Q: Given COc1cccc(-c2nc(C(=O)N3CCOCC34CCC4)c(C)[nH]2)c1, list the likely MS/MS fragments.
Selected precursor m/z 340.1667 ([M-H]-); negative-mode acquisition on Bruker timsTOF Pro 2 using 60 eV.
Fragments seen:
172.0640 100 C10H8N2O-
186.0783 39
144.0672 31
187.0888 27 C11H11N2O-
118.0292 17
119.0487 14
98.0626 14 C5H8NO-
185.0728 11 C11H9N2O-
212.0883 7
252.0740 6
144.0710 5 C9H8N2-
184.0167 4
239.0809 4
Ion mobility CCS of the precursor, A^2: 198.7
